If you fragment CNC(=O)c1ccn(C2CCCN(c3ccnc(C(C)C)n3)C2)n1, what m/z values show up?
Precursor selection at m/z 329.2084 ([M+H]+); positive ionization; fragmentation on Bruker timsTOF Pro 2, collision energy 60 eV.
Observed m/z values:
176.119 100 C10H14N3+
80.049 34 C5H6N+
204.150 29 C12H18N3+
150.103 21 C8H12N3+
188.119 19 C11H14N3+
135.090 14
108.081 11
161.096 9
160.087 9 C9H10N3+
107.061 9 C6H7N2+
162.103 5 C9H12N3+
79.029 5 C4H3N2+
121.076 4 C7H9N2+
81.044 4 C4H5N2+
149.107 4 C9H13N2+
95.024 3 C4H3N2O+
174.103 3 C10H12N3+
148.087 3 C8H10N3+
108.068 3 C6H8N2+
CCS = 181.2
